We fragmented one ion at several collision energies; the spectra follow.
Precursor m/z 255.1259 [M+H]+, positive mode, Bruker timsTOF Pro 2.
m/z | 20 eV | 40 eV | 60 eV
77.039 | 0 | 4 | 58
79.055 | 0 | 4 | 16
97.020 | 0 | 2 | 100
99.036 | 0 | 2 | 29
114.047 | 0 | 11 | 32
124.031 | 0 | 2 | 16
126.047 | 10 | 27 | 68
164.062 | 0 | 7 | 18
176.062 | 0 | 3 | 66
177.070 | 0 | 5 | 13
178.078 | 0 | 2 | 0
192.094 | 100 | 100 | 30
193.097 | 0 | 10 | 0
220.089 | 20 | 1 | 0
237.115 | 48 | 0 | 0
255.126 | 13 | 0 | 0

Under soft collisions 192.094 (C10H11FN3+) leads; under hard collisions 97.020 (C4H2FN2+) leads.
Write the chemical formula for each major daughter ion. 237.115 C11H14FN4O+; 220.089 C11H11FN3O+; 192.094 C10H11FN3+; 176.062 C9H7FN3+; 164.062 C8H7FN3+; 126.047 C5H5FN3+; 124.031 C5H3FN3+; 114.047 C4H5FN3+. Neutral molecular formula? C11H15FN4O2. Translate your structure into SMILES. NC(=O)CC1(O)CCCN(c2ncc(F)cn2)C1.
